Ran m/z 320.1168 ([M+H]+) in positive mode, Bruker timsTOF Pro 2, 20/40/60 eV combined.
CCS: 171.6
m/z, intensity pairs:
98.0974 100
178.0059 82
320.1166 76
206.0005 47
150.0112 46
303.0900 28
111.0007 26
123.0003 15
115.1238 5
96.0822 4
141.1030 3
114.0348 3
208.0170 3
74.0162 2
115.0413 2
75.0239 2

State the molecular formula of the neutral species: C16H18ClN3O2
Please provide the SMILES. NCC1CCN(C(=O)c2conc2-c2ccc(Cl)cc2)CC1
What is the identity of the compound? 1-{1-[3-(4-chlorophenyl)-1,2-oxazole-4-carbonyl]piperidin-4-yl}methanamine
